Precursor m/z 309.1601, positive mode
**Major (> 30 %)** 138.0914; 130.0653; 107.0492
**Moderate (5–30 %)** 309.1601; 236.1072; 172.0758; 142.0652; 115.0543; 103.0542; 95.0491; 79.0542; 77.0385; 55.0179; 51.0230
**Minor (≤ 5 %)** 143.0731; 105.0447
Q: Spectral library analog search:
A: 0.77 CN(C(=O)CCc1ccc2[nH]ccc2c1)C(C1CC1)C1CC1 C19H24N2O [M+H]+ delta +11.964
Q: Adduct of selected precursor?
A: [M+H]+
Q: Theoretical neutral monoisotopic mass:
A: 308.1525
Q: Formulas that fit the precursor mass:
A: C11H22ClFN6O (+0.2 ppm), C19H20N2O2 (+1.1 ppm), C9H18F2N8O2 (+2.4 ppm), C11H24N4O4S (+3.2 ppm), C18H25ClO2 (-4.8 ppm); 15 CHNOPSFCl formulas within 5 ppm
Q: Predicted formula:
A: C19H20N2O2
Q: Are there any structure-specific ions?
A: 130.0653 = indolylmethyl (quinolinium), 77.0385 = phenyl
Q: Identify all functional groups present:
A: amide, phenol, benzene ring, indole
Q: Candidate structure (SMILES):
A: CN(Cc1cccc(O)c1)C(=O)CCc1c[nH]c2ccccc12
Q: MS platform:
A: Orbitrap ID-X, MSn scans merged into one pseudo-MS2
Q: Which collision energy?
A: stepped or merged NCE 20/30/40/60
